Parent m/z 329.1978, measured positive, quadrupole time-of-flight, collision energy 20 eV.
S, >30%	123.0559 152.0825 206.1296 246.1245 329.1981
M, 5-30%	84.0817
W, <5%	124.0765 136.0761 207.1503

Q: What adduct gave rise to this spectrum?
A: [M+H]+
Q: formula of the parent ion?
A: C18H25N4O2+
Q: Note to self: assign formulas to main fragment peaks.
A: 206.1296 C11H16N3O+, 152.0825 C7H10N3O+, 123.0559 C6H7N2O+, 84.0817 C5H10N+
Q: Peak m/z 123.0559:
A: C6H7N2O+
Q: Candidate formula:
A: C18H24N4O2
Q: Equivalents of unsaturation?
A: 9
Q: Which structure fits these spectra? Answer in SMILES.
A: COc1cccc(NC2CCN(C(=O)c3n[nH]c(C)c3C)CC2)c1
